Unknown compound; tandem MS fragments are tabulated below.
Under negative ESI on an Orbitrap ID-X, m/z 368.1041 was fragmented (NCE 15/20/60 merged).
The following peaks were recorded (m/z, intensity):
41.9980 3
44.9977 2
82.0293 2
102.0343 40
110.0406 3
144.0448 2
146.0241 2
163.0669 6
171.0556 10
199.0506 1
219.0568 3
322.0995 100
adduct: [M+HCOO]-
neutral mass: 323.1070
fragments: 322.0995 C18H13FN3O2-, 171.0556 C10H7N2O-, 102.0343 C7H4N-
neutral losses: CH2O2 (formic acid from the adduct) to 322.0995
formula: C18H14FN3O2
rdbe: 13
smiles: N#Cc1ccc(C(=O)NC2CCN(c3ccc(F)cc3)C2=O)cc1
